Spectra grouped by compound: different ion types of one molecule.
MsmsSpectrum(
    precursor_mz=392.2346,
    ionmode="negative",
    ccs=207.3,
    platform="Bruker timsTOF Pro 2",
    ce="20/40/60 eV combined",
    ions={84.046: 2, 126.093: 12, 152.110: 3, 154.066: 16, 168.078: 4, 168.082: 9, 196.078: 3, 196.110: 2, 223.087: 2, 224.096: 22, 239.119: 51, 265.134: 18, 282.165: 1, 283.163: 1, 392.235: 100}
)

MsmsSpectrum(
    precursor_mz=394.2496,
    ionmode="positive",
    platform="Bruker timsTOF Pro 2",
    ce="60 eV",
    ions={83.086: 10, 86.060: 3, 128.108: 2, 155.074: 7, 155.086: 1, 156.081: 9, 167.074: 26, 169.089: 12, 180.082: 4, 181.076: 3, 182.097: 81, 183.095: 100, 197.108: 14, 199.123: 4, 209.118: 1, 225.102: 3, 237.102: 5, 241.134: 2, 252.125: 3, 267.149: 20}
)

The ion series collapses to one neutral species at 393.2419 from 392.2346 as [M-H]-, 393.2423 from 394.2496 as [M+H]+.
FORMULA	C24H31N3O2
FRAGMENTS	from the [M-H]- precursor, 265.134 C17H17N2O-, 239.119 C15H15N2O-, 224.096 C14H12N2O-, 154.066 C11H8N-, 126.093 C7H12NO-
SMILES	CC(CC(=O)NC(C)c1ccc(-c2ccncc2)cc1)NC(=O)C1CCCCC1
